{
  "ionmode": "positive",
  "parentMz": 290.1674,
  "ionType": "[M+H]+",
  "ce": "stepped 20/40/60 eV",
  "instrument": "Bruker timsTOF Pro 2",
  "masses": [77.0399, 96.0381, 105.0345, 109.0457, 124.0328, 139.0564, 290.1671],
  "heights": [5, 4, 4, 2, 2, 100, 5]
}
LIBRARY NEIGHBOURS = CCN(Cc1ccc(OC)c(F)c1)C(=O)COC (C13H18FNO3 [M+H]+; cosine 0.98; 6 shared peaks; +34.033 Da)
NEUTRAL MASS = 289.1590
FORMULA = C16H20FN3O
FRAGMENTS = 139.0564 C8H8FO+, 105.0345 C7H5O+, 96.0381 C6H5F+
SMILES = c1c(CN2CCCC2c2cnn(C)c2)ccc(OC)c1F
NAME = 4-{1-[(3-fluoro-4-methoxyphenyl)methyl]pyrrolidin-2-yl}-1-methyl-1H-pyrazole
